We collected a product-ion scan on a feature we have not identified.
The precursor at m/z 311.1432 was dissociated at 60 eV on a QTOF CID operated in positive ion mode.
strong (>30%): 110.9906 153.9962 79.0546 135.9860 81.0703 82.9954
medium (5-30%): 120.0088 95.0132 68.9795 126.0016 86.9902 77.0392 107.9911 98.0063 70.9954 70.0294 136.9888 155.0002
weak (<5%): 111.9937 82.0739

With [M+H]+ as the ion type, we get M = 311.1432 - 1.0073 = 310.1359.
Entry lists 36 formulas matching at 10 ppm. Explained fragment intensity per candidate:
C15H22N2O3S +2.6 ppm, 97%
C10H23ClN6OS +5.4 ppm, 56%
C9H23N6O2PS +5.9 ppm, 66%
C8H19FN8O2S +7.6 ppm, 66%
C10H20F2N6OS -9.1 ppm, 61%
Result: C15H22N2O3S explains the most MS/MS signal at +2.6 ppm, RDBE 6.
Given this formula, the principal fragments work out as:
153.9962 C6H4NO2S+, loss of C9H19NO
135.9860 C6H2NOS+, loss of C9H21NO2
126.0016 C5H4NOS+, loss of C10H19NO2
110.9906 C5H3OS+, loss of C10H20N2O2
107.9911 C5H2NS+, loss of C10H21NO3
82.9954 C4H3S+, loss of C11H20N2O3
81.0703 C6H9+, loss of C9H14N2O3S
79.0546 C6H7+, loss of C9H16N2O3S
77.0392 C6H5+, loss of C9H18N2O3S
ID: CCOC1CC(N(C)C(=O)c2cc(C(N)=O)cs2)C1(C)C  FORMULA: C15H22N2O3S
Stereochemical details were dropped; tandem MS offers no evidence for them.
